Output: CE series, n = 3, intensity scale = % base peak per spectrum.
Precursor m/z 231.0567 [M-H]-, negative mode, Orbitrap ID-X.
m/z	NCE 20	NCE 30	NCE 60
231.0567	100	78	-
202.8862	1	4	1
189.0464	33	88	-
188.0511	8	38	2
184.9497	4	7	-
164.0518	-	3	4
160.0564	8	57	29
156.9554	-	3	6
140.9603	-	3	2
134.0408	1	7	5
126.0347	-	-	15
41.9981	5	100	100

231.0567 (C12H8FN2O2-) rules the low-energy spectrum, and 41.9981 (CNO-) rules the high-energy one.
FRAGMENTS	189.0464 C10H6FN2O-, 188.0511 C11H7FNO-, 160.0564 C10H7FN-, 126.0347 C9H4N-, 41.9981 CNO-
FORMULA	C12H9FN2O2
CLASS	Organoheterocyclic compounds > Indoles and derivatives > Indoles
SMILES	O=C1CC(c2c[nH]c3ccc(F)cc23)C(=O)N1
